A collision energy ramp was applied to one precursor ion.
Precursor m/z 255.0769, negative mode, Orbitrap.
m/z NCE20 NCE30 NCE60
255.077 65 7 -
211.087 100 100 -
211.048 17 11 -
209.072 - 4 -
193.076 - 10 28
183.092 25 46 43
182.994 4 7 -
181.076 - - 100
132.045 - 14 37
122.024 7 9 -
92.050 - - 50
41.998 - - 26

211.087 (C13H11N2O-) is most intense at low collision energy but is overtaken by 181.076 (C12H9N2-) at high collision energy.
1. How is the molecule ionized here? [M-H]-
2. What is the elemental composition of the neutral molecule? C14H12N2O3
3. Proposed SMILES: Cc1cccc(C(=O)O)c1NC(=O)c1ccncc1
4. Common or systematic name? 3-methyl-2-(pyridine-4-amido)benzoic acid
